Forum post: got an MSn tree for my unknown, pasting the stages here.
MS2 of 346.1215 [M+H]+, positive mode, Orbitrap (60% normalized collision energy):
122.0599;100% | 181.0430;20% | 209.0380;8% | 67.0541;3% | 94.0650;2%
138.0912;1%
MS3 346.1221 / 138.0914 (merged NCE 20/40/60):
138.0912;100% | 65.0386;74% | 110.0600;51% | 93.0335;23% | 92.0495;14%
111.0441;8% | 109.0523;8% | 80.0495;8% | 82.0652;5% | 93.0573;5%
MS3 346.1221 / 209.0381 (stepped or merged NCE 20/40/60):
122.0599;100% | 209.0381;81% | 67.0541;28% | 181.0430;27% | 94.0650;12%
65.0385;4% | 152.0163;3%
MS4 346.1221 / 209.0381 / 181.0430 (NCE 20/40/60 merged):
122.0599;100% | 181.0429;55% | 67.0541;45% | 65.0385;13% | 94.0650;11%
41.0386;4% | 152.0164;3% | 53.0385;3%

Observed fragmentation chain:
C17H20N3O3S+, minus C9H8N2O2S gives C8H12NO+
C17H20N3O3S+, minus C8H11NO gives C9H9N2O2S+, minus CO gives C8H9N2OS+
formula: C17H19N3O3S
smiles: CCOc1ccc(NC(=O)CSc2nc(=O)c3c([nH]2)CCC3)cc1
